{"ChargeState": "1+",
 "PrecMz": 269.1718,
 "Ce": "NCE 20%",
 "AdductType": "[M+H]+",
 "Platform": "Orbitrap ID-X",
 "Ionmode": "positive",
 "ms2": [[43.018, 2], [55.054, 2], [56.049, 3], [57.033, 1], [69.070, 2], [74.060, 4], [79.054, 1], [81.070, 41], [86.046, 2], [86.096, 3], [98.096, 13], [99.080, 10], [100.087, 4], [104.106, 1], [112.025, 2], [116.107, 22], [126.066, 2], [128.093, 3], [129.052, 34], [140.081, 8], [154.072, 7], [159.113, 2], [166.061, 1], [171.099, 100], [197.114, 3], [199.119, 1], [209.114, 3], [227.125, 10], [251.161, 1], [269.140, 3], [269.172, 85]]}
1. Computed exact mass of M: 268.1648
2. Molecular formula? C11H20N6O2
3. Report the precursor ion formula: C11H21N6O2+
4. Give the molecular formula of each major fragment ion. 171.099 C5H11N6O+, 129.052 C2H5N6O+, 81.070 C6H9+
5. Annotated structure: CCC1OCCC1NC(=O)Nc1nnn(C(C)C)n1
